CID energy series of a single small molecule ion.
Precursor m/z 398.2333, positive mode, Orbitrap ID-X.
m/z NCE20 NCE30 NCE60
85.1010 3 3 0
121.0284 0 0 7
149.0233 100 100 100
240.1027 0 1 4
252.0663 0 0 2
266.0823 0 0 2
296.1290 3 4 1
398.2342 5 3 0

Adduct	[M+H]+
Fragments	149.0233 C8H5O3+
Formula	C24H31NO4
Smiles	CCCCCCOC(=O)c1ccccc1C(=O)c1ccc(N(CC)CC)cc1O
Name	Diethylamino hydroxybenzoyl hexyl benzoate
